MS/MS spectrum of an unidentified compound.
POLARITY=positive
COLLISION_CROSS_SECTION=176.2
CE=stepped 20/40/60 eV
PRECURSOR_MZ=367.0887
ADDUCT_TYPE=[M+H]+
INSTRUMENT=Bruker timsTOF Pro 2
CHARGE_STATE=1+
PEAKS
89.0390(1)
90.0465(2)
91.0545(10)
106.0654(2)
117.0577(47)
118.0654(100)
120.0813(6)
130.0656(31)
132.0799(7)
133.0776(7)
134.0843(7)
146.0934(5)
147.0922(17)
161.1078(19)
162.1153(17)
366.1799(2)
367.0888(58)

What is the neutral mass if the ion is [M+H]+? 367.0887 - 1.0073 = 366.0814 Da.
Elemental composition C17H19ClN2O3S (+2.5 ppm, RDBE 9), picked from 155 formulas within 10 ppm.
Working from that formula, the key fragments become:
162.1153 C10H14N2+, loss of C7H6ClO3S
161.1078 C10H13N2+, loss of C7H7ClO3S
147.0922 C9H11N2+, loss of C8H9ClO3S
134.0843 C8H10N2+, loss of C9H10ClO3S
132.0799 C9H10N+, loss of C8H10ClNO3S
130.0656 C9H8N+, loss of C8H12ClNO3S
118.0654 C8H8N+, loss of C9H12ClNO3S
117.0577 C8H7N+, loss of C9H13ClNO3S
91.0545 C7H7+, loss of C10H13ClN2O3S; benzyl/tropylium
Explained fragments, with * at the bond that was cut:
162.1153 *N1CCN(C)Cc2ccccc21
161.1078 *N1CCN(C)Cc2ccccc21
147.0922 *N1CCN(*)c2ccccc2C1
132.0799 *CN(C)Cc1ccccc1*
Conclusion: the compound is COc1ccc(Cl)c(S(=O)(=O)N2CCN(C)Cc3ccccc32)c1, formula C17H19ClN2O3S.
